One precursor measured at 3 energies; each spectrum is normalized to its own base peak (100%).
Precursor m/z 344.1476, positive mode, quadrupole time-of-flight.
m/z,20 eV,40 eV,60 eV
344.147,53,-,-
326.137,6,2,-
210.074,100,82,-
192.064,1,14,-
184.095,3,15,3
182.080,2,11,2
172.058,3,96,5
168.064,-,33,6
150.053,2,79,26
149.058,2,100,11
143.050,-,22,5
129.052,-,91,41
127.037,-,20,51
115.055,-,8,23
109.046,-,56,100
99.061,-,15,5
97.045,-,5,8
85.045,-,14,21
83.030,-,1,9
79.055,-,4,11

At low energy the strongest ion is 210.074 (C8H11F3NO2+), but at high energy 109.046 (C4H7F2O+) outgrows it.
- Which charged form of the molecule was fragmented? [M+H]+
- Formula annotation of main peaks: 210.074 C8H11F3NO2+, 192.064 C8H9F3NO+, 184.095 C7H13F3NO+, 182.080 C7H11F3NO+, 168.064 C6H9F3NO+, 150.053 C6H7F3N+, 149.058 C7H8F3+, 129.052 C4H8F3O+
- Give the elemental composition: C17H20F3NO3
- Structure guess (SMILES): O=C(N1CCC(C(O)C(F)(F)F)CC1)C1(O)Cc2ccccc2C1
